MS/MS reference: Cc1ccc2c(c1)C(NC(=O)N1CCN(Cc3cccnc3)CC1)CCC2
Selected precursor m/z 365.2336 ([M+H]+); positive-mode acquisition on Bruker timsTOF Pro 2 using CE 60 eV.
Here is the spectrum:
m/e;rel. int.;ion
85.076;25;C4H9N2+
91.054;13;C7H7+
92.049;66;C6H6N+
94.065;25;C6H8N+
105.071;79;C8H9+
117.071;29;C9H9+
128.060;10;C10H8+
129.069;18;C10H9+
130.077;85;C10H10+
143.086;16;C11H11+
145.102;100;C11H13+
153.074;8;
